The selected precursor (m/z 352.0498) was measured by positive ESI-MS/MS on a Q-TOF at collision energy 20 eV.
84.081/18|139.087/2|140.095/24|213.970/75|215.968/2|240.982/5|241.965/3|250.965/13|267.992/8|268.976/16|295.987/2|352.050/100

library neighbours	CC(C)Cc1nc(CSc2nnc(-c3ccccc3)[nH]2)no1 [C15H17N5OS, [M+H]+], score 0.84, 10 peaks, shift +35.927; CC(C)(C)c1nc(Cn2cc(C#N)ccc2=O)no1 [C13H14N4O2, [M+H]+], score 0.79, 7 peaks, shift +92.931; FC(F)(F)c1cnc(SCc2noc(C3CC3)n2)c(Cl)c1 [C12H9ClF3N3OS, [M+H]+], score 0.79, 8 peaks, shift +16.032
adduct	[M+H]+
formula	C13H13ClF3N3OS
fragments	267.992 C8H6ClF3N3S+, 213.970 C6H4ClF3NS+, 140.095 C7H12N2O+
smiles	CC(C)(C)c1nc(CSc2ncc(C(F)(F)F)cc2Cl)no1
